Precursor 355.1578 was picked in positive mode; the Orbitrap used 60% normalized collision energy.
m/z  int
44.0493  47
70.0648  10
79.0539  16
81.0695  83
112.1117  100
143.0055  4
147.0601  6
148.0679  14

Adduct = [M+H]+
Candidate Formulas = C9H20F2N10OS (-1.4 ppm), C18H24ClFN2O2 (-1.4 ppm), C11H23F5N4OS (-2.1 ppm), C15H25ClF2N2O3 (-4.7 ppm); 34 CHNOPSFCl formulas within 5 ppm
Formula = C18H24ClFN2O2
Fragments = 148.0679 C10H9F+; 112.1117 C7H14N+; 81.0695 C6H9+; 79.0539 C6H7+; 44.0493 C2H6N+
Groups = alcohol, urea, benzene ring, aryl fluoride, aryl chloride
Smiles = C1CCC(O)(CN(C)C(=O)NC2CC(c3ccc(F)c(Cl)c3)C2)C1
